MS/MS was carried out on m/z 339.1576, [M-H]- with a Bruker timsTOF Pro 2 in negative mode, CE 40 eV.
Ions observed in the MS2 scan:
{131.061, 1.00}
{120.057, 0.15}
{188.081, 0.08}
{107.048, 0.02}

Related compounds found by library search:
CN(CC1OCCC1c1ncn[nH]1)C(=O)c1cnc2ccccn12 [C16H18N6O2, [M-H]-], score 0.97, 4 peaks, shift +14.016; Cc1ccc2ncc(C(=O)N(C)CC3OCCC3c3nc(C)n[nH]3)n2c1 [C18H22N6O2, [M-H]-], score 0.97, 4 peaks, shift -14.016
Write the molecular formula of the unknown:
C17H20N6O2
Substructures:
amide, pyridine, imidazole
Propose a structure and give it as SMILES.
Cc1ccc2ncc(C(=O)N(C)CC3OCCC3c3ncn[nH]3)n2c1
